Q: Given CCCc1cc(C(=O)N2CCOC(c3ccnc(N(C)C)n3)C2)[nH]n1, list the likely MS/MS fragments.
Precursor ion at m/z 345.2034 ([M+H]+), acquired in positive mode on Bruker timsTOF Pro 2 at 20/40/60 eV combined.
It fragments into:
# major (30-100%)
137.072, 180.114, 345.204
# moderate (5-30%)
136.088, 138.104, 166.099, 209.141
# minor (0-5%)
274.167
